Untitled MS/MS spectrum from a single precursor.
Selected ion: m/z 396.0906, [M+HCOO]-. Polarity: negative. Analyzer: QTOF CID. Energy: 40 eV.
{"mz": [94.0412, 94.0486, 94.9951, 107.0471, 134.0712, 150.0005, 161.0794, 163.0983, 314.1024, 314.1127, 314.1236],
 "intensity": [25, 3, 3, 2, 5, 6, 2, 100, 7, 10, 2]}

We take [M+HCOO]-, so the intact neutral weighs 396.0906 - 44.9982 = 351.0924 Da.
Formula: C15H18ClN5OS, +1.0 ppm, RDBE 9 (one of 100 candidates at 10 ppm).
Peak-by-peak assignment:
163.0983 C8H11N4-, loss of C8H8ClNO3S
150.0005 C7H4NOS-, loss of C9H15ClN4O2
134.0712 C7H8N3-, loss of C9H11ClN2O3S
94.9951 C5H3S-, loss of C11H16ClN5O3
94.0412 C4H4N3-, loss of C12H15ClN2O3S
Portions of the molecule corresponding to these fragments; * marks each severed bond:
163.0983 *N1CCN(c2cnccn2)CC1
150.0005 *C(=O)NCCc1ccc(*)s1
94.9951 *Cc1ccc(*)s1
94.0412 *N(*)c1cnccn1
Verdict: O=C(NCCc1ccc(Cl)s1)N1CCN(c2cnccn2)CC1 (formula C15H18ClN5OS).
